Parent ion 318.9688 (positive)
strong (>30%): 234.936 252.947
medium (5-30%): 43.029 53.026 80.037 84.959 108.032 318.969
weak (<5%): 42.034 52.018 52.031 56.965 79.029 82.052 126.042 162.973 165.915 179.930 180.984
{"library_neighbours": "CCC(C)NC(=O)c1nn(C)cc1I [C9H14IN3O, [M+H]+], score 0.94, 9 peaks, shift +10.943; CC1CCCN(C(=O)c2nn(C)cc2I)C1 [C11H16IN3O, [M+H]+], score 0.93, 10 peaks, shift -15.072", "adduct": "[M+H]+", "formula": "C8H7IN4O2", "fragments": "234.936 C5H4IN2O+; 108.032 C5H4N2O+; 80.037 C4H4N2+; 52.018 C3H2N+; 42.034 C2H4N+", "groups": "amide, pyrazole", "smiles": "Cn1cc(I)c(C(=O)Nc2ccon2)n1", "instrument": "Orbitrap ID-X, MSn scans merged into one pseudo-MS2", "collision_energy": "merged NCE 20/30/40/60"}
